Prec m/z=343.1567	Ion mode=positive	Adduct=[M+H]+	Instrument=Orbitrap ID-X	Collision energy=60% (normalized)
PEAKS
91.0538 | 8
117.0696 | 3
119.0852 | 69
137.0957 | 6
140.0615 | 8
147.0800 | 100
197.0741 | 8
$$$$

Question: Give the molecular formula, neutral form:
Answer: C18H19FN4O2
Question: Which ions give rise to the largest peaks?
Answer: 147.0800 C10H11O+, 140.0615 C6H7FN3+, 119.0852 C9H11+
Question: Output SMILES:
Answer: C1(=O)CN(C(=O)c2c(C)cc(C)cc2C)CCN1c1ncc(F)cn1
